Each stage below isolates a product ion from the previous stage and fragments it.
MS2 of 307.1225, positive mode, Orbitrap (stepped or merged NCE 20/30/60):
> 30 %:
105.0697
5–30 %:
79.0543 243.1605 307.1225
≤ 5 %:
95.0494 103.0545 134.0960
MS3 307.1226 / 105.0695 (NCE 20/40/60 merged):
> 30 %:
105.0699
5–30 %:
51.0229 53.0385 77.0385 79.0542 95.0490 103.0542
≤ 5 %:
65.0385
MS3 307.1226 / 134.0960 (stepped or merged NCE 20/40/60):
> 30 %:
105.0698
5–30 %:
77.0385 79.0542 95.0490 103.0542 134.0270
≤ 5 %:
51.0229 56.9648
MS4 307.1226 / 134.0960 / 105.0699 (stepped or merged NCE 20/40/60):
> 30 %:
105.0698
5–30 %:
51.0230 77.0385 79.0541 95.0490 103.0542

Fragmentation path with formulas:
C14H19N4O2S+, minus C6H10N4O2S gives C8H9+
Ionized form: [M+H]+. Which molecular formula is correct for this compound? C14H18N4O2S. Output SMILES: n1(CC2CN(S(=O)(=O)Cc3cccc(C)c3)C2)ccnn1.
